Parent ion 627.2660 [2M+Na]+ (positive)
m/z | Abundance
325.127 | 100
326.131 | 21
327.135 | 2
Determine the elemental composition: C15H18N4O3. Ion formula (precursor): C30H36N8NaO6+. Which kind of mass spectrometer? Bruker timsTOF Pro 2. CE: 20 eV. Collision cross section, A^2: 237.8.
